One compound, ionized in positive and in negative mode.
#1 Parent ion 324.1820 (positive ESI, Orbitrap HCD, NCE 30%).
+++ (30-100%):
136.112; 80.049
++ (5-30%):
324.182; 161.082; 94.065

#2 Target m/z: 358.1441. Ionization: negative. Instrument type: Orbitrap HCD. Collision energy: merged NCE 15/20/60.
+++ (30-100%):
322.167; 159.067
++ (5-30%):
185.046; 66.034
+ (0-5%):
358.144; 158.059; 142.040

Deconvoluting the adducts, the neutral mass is 323.1747 from 324.1820 as [M+H]+; 323.1747 from 358.1441 as [M+Cl]-.
- Top-ranked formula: C18H21N5O
- Assign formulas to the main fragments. from the [M+H]+ precursor, 161.082 C8H9N4+, 136.112 C9H14N+, 94.065 C6H8N+, 80.049 C5H6N+
- Suggested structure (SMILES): CC(C)CC(C(=O)Nc1cccc(-c2ncn[nH]2)c1)n1cccc1
